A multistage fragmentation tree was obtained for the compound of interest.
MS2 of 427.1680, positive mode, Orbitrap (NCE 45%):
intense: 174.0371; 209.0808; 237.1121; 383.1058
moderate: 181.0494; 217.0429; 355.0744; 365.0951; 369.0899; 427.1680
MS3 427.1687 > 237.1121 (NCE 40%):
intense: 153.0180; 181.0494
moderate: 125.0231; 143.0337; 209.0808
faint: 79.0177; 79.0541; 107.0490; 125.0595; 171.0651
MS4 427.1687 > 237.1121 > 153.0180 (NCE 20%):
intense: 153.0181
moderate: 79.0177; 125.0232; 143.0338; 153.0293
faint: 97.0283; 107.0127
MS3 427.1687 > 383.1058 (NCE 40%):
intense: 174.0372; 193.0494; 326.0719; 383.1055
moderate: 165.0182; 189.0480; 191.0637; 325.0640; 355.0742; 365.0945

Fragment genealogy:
C23H27N2O4S+ -(C10H10N2S)-> C13H17O4+
C23H27N2O4S+ -(C3H8)-> C20H19N2O4S+
Adduct: [M+H]+
Formula: C23H26N2O4S
Smiles: CCOc1cc(C(=O)NCc2cncc(-c3ccsc3)c2)cc(OCC)c1OCC
